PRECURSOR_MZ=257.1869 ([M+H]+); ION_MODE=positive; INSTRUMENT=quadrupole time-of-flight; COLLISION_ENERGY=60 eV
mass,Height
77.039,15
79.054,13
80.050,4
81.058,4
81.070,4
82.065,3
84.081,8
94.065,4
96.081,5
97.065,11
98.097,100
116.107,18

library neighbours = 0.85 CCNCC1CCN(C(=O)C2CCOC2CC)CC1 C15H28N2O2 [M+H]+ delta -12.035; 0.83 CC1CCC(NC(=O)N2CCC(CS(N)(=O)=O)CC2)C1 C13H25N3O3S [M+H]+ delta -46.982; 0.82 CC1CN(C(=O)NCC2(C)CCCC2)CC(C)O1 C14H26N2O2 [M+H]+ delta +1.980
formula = C13H24N2O3
precursor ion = C13H25N2O3+
fragments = 116.107 C6H14NO+; 98.097 C6H12N+; 77.039 C6H5+
groups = amide, primary amine, morpholine
smiles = CC1CN(C(=O)C2(CN)CCOCC2)CC(C)O1
